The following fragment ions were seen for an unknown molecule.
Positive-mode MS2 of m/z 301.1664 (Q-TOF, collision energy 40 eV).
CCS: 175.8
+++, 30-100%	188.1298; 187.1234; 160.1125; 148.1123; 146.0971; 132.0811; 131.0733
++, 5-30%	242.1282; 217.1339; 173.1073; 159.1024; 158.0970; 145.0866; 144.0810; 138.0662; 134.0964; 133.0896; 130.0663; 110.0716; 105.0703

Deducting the [M+H]+ adduct from the precursor gives 301.1664 - 1.0073 = 300.1591 Da.
My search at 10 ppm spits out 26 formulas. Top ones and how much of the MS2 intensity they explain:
C16H20N4O2 +1.7 ppm, 94%
C13H21FN4O3 -2.1 ppm, 67%
C9H17FN10O +6.8 ppm, 94%
C9H25N4O5P +9.6 ppm, 77%
C14H19F3N4 +9.8 ppm, 90%
Fragment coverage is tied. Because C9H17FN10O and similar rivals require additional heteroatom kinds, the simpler C16H20N4O2 is chosen (+1.7 ppm; RDBE 9).
Peak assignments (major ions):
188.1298 C12H16N2+, loss of C4H5N2O2
187.1234 C12H15N2+, loss of C4H6N2O2
160.1125 C11H14N+, loss of C5H7N3O2
148.1123 C10H14N+, loss of C6H7N3O2
146.0971 C10H12N+, loss of C6H9N3O2
132.0811 C9H10N+, loss of C7H11N3O2
131.0733 C9H9N+, loss of C7H12N3O2
Fragmentation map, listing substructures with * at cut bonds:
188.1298 *N1CCN(c2cc(C)ccc2C)CC1
187.1234 *N1CCN(c2cc(C)ccc2C)CC1
The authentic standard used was 1-(2,5-dimethylphenyl)-4-(5-methyl-1,2,4-oxadiazole-3-carbonyl)piperazine, C16H20N4O2, SMILES c1(C)ccc(C)cc1N1CCN(C(=O)c2noc(C)n2)CC1.
